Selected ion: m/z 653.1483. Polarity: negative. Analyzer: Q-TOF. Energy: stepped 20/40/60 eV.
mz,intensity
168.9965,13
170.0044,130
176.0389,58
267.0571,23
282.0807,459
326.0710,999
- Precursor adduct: [2M-H]-
- Elemental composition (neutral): C14H17NO6S
- For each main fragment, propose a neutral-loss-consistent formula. 326.0710 C14H16NO6S-, 282.0807 C13H16NO4S-, 176.0389 C6H10NO3S-, 170.0044 C7H6O3S-
- What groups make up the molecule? carboxylic acid; methoxy; sulfonamide; benzene ring
- In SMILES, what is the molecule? c1(S(=O)(=O)N(C2CC2)C2COC2)ccc(C(=O)O)cc1OC
- Identified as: 4-[cyclopropyl(oxetan-3-yl)sulfamoyl]-3-methoxybenzoic acid
